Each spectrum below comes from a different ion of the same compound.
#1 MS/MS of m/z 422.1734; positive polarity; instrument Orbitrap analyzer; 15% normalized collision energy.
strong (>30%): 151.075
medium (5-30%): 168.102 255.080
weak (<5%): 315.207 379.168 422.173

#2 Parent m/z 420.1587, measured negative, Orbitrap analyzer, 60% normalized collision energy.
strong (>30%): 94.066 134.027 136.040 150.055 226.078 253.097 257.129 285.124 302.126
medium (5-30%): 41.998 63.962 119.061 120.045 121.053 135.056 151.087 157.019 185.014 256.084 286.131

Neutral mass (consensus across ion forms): 421.1661 from 422.1734 as [M+H]+, 421.1660 from 420.1587 as [M-H]-
{"formula": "C20H27N3O5S", "fragments": "from the [M+H]+ precursor, 255.080 C11H15N2O3S+, 168.102 C9H14NO2+, 151.075 C9H11O2+", "name": "N-[(2,5-DIMETHOXYPHENYL)METHYL]-3,5-DIMETHYL-4-(PYRROLIDINE-1-SULFONYL)-1H-PYRROLE-2-CARBOXAMIDE", "smiles": "COc1ccc(OC)c(CNC(=O)c2[nH]c(C)c(S(=O)(=O)N3CCCC3)c2C)c1"}
